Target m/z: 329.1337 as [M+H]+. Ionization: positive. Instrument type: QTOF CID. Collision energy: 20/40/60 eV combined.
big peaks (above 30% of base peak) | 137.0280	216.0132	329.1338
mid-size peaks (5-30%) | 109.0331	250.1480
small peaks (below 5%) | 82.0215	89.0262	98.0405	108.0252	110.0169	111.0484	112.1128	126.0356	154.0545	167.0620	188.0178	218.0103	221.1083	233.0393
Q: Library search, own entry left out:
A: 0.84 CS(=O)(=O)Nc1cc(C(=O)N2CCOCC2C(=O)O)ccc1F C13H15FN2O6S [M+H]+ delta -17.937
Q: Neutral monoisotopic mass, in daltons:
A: 328.1257
Q: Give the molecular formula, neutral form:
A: C15H21FN2O3S
Q: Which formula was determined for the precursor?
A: C15H22FN2O3S+
Q: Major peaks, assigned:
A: 250.1480 C14H19FN2O+, 216.0132 C8H7FNO3S+
Q: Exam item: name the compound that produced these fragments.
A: N-[5-(2-ethylpiperidine-1-carbonyl)-2-fluorophenyl]methanesulfonamide
Q: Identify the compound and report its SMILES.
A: c1cc(F)c(NS(C)(=O)=O)cc1C(=O)N1CCCCC1CC
